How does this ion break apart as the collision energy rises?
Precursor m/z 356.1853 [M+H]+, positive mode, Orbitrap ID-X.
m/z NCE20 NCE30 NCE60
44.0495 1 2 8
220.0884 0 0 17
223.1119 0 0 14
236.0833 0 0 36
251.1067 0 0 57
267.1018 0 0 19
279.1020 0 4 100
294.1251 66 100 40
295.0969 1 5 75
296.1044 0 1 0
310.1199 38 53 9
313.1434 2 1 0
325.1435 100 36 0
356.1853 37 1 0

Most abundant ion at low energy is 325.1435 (C20H21O4+); at high energy it is 279.1020 (C18H15O3+).
Q: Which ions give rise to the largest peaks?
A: 325.1435 C20H21O4+, 310.1199 C19H18O4+, 295.0969 C18H15O4+, 294.1251 C19H18O3+, 279.1020 C18H15O3+, 267.1018 C17H15O3+, 251.1067 C17H15O2+, 236.0833 C16H12O2+
Q: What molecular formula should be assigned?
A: C21H25NO4
Q: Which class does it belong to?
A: Aporphines
Q: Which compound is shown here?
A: Glaucine
Q: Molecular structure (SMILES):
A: COc1cc2c(cc1OC)-c1c(OC)c(OC)cc3c1C(C2)N(C)CC3
